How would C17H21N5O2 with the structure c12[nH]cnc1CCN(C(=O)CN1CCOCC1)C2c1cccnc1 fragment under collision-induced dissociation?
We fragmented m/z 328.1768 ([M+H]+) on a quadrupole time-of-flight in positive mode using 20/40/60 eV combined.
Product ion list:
- 328.1770 [100] "C17H22N5O2+"
- 184.0878 [74] "C11H10N3+"
- 100.0763 [67] "C5H10NO+"
- 98.0606 [23] "C5H8NO+"
- 145.0980 [23] "C6H13N2O2+"
- 157.0773 [22] "C10H9N2+"
- 130.0659 [13]
- 183.0798 [10]
- 215.1295 [9] "C12H15N4+"
- 155.0612 [8] "C10H7N2+"
- 156.0684 [7] "C10H8N2+"
- 169.0643 [4]
- 182.0720 [4] "C11H8N3+"
- 134.0607 [3] "C8H8NO+"
- 172.0876 [3] "C10H10N3+"
- 128.0502 [3]
- 243.1251 [3] "C13H15N4O+"
- 117.0574 [2] "C8H7N+"
- 186.1032 [2] "C11H12N3+"
- 126.0555 [2] "C6H8NO2+"
CCS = 181.2
